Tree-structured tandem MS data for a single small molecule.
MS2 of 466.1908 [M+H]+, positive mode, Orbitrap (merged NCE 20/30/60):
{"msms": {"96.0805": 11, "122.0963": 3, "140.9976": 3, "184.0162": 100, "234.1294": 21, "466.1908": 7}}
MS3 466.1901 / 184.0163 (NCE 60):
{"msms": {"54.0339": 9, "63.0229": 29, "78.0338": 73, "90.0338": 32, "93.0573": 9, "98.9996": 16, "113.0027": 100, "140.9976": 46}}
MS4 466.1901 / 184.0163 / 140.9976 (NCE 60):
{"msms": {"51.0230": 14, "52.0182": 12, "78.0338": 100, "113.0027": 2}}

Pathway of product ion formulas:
C23H30ClFN3O4+, minus C15H23FN2O2 gives C8H7ClNO2+, minus C2H3O gives C6H4ClNO+
Give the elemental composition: C23H29ClFN3O4
Proposed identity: cisapride
Enter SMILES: COc1cc(N)c(Cl)cc1C(=O)NC1CCN(CCCOc2ccc(F)cc2)CC1OC
